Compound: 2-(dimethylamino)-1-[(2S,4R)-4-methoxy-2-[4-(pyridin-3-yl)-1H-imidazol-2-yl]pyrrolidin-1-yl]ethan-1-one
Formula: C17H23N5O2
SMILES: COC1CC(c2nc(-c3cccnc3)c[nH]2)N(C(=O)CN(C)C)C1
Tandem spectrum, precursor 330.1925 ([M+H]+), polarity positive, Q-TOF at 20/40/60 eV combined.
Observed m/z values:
BEGIN PEAKS
{330.1932, 100%} <C17H24N5O2+>
{196.0878, 83%} <C12H10N3+>
{285.1359, 29%} <C15H17N4O2+>
{257.1405, 26%} <C14H17N4O+>
{146.0722, 5%} <C8H8N3+>
{298.1668, 4%} <C16H20N5O+>
{225.1144, 4%} <C13H13N4+>
{169.0761, 4%} <C11H9N2+>
{158.0724, 3%} <C9H8N3+>
{172.0880, 3%} <C10H10N3+>
{253.1094, 3%} <C14H13N4O+>
{119.0607, 3%} <C7H7N2+>
{195.0790, 2%}
{103.0869, 2%} <C4H11N2O+>
END PEAKS
CCS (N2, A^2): 174.7
